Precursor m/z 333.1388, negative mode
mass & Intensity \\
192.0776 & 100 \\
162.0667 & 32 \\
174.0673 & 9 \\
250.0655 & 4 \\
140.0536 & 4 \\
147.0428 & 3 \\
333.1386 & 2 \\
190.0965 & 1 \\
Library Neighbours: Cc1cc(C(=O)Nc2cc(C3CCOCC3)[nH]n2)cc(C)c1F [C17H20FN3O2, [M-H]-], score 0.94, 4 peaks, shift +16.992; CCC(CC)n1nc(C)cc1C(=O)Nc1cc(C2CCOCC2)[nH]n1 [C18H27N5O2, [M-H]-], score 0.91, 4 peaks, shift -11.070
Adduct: [M-H]-
Formula: C16H22N4O2S
Precursor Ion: C16H21N4O2S-
Smiles: CC(C)(C)c1nc(C(=O)Nc2cc(C3CCOCC3)[nH]n2)cs1
Instrument: Bruker timsTOF Pro 2
Collision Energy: 40 eV
Ccs: 217.0
